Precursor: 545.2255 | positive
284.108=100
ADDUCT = [2M+Na]+
FORMULA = C12H17F2NO3
INSTRUMENT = Bruker timsTOF Pro 2
COLLISION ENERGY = 20/40/60 eV combined
CCS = 233.6
